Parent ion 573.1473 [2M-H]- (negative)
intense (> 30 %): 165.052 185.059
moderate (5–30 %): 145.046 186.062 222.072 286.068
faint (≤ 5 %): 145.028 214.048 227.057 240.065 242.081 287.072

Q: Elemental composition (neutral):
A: C13H12F3NO3
Q: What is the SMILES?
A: c1cc(C(F)(F)F)ccc1C1C(C(=O)O)CC(=O)N1C
Q: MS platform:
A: Bruker timsTOF Pro 2
Q: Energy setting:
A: 60 eV
Q: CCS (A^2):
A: 226.9
